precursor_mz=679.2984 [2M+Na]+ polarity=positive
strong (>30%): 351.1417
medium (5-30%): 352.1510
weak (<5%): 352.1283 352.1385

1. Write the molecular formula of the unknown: C17H20N4O3
2. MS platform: Bruker timsTOF Pro 2
3. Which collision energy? 40 eV
4. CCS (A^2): 263.1
